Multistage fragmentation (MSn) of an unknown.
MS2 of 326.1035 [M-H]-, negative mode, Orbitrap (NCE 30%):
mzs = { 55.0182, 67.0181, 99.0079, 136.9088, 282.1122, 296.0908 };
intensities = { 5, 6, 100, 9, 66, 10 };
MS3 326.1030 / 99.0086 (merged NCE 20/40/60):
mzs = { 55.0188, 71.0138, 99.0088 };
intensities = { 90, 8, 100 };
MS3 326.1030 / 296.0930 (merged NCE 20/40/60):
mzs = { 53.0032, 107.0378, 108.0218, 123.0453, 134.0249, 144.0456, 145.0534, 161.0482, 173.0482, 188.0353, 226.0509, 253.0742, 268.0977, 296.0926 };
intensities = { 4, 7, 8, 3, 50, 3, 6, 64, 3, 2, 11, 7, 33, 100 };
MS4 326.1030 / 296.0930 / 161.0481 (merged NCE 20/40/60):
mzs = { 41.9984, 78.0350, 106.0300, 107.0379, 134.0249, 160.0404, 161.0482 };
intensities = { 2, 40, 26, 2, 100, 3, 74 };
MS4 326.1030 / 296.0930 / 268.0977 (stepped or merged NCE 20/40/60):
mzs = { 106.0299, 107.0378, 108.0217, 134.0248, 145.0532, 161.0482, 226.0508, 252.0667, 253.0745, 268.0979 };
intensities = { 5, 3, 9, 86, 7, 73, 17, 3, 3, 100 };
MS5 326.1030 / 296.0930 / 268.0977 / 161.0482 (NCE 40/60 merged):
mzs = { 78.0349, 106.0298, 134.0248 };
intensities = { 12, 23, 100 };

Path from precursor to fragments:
C18H16NO5-, minus C14H13NO2 gives C4H3O3-
C18H16NO5-, minus CH2O gives C17H14NO4-, minus C8H7O2 gives C9H7NO2-
C18H16NO5-, minus CH2O gives C17H14NO4-, minus CO gives C16H14NO3-, minus C7H7O gives C9H7NO2-
{"formula": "C18H17NO5", "class": "Benzene and substituted derivatives / Diphenylethers", "smiles": "COc1ccccc1Oc1ccc(N2CC(C(=O)O)CC2=O)cc1"}
